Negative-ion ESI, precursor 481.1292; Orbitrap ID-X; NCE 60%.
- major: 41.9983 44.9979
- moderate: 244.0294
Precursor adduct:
[M+HCOO]-
What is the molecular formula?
C23H21ClN4O3
What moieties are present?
amide; methoxy; benzene ring; aryl chloride
SMILES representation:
COc1ccc(C(C)NC(=O)Cn2cccc2-c2nc(-c3cccc(Cl)c3)no2)cc1
